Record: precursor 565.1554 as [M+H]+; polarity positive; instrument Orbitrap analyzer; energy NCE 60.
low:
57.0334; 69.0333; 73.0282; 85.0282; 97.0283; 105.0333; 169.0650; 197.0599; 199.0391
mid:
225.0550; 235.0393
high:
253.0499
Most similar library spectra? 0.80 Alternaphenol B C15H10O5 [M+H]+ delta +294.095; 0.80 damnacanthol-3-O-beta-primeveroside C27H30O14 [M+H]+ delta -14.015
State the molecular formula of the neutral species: C26H28O14
Product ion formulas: 253.0499 C15H9O4+, 235.0393 C15H7O3+, 225.0550 C14H9O3+, 197.0599 C13H9O2+, 97.0283 C5H5O2+, 69.0333 C4H5O+
Class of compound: Benzenoids > Anthracenes > Anthraquinones
Structural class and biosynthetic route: Polyketides > Polycyclic aromatic polyketides
Proposed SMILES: O=C1c2ccccc2C(=O)c2c1cc(OC1OC(COC3OCC(O)C(O)C3O)C(O)C(O)C1O)c(CO)c2O
Annotated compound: Lucidin-3-O-primveroside
Reported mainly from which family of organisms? Rubiaceae
